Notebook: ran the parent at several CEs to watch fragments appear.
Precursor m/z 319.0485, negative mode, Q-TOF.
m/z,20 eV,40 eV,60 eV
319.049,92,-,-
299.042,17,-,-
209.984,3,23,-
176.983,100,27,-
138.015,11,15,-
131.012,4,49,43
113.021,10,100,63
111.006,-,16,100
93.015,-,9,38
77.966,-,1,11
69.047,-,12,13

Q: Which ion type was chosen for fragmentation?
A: [M-H]-
Q: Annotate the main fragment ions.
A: 299.042 C11H9F2N4O2S-, 176.983 C6H3F2O2S-, 131.012 C6H2F3-, 113.021 C6H3F2-, 77.966 NO2S-
Q: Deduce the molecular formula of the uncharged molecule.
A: C11H11F3N4O2S
Q: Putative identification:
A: N-[(4-ethyl-4H-1,2,4-triazol-3-yl)methyl]-2,3,4-trifluorobenzene-1-sulfonamide
Q: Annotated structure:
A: CCn1cnnc1CNS(=O)(=O)c1ccc(F)c(F)c1F
